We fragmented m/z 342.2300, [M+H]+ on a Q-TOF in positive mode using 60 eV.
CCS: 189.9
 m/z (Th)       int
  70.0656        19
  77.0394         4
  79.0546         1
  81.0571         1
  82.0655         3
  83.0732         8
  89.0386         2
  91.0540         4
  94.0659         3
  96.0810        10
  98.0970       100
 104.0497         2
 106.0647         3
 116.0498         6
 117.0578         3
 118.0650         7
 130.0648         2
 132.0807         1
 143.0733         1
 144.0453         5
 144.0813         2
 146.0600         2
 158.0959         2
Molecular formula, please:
C19H27N5O
Library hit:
N-(1-methylpiperidin-4-yl)-N-(2-methylpropyl)-1-phenyl-1H-1,2,3-triazole-4-carboxamide
Best-matching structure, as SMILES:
C1CC(N(CC(C)C)C(=O)c2cn(-c3ccccc3)nn2)CCN1C
